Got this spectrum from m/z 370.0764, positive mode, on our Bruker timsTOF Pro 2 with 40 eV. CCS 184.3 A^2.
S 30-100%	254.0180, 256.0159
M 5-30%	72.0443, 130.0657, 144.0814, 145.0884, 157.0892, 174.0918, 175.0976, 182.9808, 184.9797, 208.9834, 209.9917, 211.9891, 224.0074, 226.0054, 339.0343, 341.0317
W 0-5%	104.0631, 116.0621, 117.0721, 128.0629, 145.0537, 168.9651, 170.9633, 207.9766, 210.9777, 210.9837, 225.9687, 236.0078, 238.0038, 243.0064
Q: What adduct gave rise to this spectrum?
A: [M+H]+
Q: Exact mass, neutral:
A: 369.0688
Q: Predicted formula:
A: C15H20BrN3O3
Q: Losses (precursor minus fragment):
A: CH5N (methylamine) to 339.0343
Q: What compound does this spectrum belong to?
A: 1-{3-[2-(3-bromophenyl)morpholin-4-yl]propanoyl}-3-methylurea
Q: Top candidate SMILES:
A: CNC(=O)NC(=O)CCN1CCOC(c2cccc(Br)c2)C1
